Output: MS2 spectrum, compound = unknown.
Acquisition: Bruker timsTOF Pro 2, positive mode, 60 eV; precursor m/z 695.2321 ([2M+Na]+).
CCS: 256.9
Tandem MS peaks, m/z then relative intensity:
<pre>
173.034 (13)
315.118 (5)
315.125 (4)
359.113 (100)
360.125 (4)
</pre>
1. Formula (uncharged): C18H16N4O3
2. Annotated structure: CN(C)C(=O)c1cccc(NC(=O)c2cnc3ccccn3c2=O)c1
